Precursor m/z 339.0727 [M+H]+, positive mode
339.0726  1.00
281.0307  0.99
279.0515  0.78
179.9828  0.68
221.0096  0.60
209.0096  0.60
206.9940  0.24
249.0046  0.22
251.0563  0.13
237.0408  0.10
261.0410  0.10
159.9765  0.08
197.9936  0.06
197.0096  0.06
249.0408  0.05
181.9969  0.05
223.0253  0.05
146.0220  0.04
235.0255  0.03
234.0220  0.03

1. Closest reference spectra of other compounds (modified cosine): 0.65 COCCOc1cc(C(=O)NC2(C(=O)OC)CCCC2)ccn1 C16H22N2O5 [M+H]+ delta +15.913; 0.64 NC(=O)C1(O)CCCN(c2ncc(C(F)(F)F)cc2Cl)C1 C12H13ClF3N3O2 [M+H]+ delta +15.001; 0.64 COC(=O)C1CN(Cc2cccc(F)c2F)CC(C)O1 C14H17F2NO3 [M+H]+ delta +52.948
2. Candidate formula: C13H14ClF3N2O3
3. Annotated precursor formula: C13H15ClF3N2O3+
4. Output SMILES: COC(=O)C1CN(c2ncc(C(F)(F)F)cc2Cl)CC(C)O1
5. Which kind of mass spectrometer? Bruker timsTOF Pro 2
6. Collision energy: 20/40/60 eV combined
7. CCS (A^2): 166.9
